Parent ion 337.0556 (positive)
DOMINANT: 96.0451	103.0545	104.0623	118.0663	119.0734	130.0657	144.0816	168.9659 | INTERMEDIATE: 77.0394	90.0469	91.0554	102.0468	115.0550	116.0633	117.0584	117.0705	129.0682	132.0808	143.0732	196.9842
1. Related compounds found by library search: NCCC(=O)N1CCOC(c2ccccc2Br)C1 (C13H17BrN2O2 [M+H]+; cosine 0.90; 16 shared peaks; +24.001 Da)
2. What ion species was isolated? [M+H]+
3. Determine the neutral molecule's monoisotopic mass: 336.0473
4. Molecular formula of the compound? C15H17BrN2O2
5. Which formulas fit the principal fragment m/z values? 196.9842 C8H8BrN+; 168.9659 C7H6Br+; 144.0816 C10H10N+; 130.0657 C9H8N+; 116.0633 C9H8+; 104.0623 C8H8+; 103.0545 C8H7+; 96.0451 C5H6NO+
6. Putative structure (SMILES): Cc1oncc1CN1CCOC(c2cccc(Br)c2)C1
7. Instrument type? Bruker timsTOF Pro 2
8. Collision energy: 60 eV
9. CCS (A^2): 175.6
